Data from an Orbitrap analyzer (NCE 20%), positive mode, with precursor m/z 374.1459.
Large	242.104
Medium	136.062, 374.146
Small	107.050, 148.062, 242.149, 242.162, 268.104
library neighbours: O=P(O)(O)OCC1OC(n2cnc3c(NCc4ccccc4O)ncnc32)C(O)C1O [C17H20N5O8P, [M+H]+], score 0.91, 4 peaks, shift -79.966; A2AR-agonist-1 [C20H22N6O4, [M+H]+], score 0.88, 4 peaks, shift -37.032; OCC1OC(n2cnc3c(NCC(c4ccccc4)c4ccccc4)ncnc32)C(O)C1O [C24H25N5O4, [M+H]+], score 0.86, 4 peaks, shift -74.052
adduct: [M+H]+
formula: C17H19N5O5
fragments: 242.104 C12H12N5O+, 148.062 C6H6N5+, 136.062 C5H6N5+
class: Nucleosides, nucleotides, and analogues / Purine nucleosides
smiles: OCC1OC(n2cnc3c(NCc4ccc(O)cc4)ncnc32)C(O)C1O
name: N6-(4-Hydroxybenzyl)-adenosine
reported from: Solanum lycopersicum, Gastrodia elata
